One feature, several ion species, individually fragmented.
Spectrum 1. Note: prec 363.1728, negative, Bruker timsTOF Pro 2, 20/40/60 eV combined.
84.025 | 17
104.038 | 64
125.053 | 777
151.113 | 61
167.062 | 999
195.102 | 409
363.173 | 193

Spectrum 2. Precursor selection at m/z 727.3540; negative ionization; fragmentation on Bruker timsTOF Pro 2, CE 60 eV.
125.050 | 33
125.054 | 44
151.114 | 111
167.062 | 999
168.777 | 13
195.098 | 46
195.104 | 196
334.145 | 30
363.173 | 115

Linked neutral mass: 364.1801 from 363.1728 as [M-H]-; 364.1806 from 727.3540 as [2M-H]-
FORMULA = C19H25FN2O4
FRAGMENTS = from the [2M-H]- precursor, 363.173 C19H24FN2O4-, 125.050 C6H6FN2-
SMILES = CC(=O)Nc1ccc(F)c(NC(=O)C(C)(CC(=O)O)C2CCCCC2)c1
